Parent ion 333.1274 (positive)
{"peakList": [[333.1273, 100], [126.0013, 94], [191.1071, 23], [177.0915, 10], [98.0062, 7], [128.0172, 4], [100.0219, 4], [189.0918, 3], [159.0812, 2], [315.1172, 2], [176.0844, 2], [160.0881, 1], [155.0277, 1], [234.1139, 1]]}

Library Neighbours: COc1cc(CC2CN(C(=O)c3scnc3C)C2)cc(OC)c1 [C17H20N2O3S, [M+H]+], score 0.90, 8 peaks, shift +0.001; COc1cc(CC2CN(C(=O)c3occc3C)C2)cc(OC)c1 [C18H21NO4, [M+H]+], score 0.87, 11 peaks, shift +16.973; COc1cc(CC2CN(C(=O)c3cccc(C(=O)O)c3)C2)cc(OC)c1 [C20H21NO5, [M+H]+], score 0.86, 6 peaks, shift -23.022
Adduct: [M+H]+
Neutral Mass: 332.1195
Candidate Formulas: C12H23F2O6P (+0.3 ppm), C17H20N2O3S (+2.0 ppm), C14H19ClF2N4O (-4.3 ppm); 73 CHNOPSFCl formulas within 10 ppm
Formula: C17H20N2O3S
Groups: amide, methoxy, benzene ring, thiazole
Smiles: COc1cc(CC2CN(C(=O)c3cnc(C)s3)C2)cc(OC)c1
Instrument: Bruker timsTOF Pro 2
Collision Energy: 20 eV
Ccs: 172.3
